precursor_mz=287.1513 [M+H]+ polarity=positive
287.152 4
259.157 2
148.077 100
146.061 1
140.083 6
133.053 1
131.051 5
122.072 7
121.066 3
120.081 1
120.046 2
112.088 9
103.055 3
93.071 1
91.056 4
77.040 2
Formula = C15H18N4O2
Groups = amide, secondary amine, benzene ring, pyrazole
Smiles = Cc1cc(NC(=O)C2NCCOc3ccccc32)nn1C
Instrument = Bruker timsTOF Pro 2
Collision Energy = 20/40/60 eV combined
Ccs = 168.3
